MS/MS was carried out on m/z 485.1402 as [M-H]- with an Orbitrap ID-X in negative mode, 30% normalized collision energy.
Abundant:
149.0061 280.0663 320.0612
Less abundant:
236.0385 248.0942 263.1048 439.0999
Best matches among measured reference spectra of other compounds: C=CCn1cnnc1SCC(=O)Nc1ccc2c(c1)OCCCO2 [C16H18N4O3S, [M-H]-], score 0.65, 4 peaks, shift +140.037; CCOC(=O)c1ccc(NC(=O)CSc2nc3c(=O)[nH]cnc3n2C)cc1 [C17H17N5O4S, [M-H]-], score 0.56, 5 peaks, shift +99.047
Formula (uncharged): C25H22N6O3S
Losses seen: C2H6O (ethanol) to 439.0999
SMILES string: CCOC(=O)c1ccccc1NC(=O)CSc1nnc2c3cc(-c4ccc(C)cc4)nn3ccn12
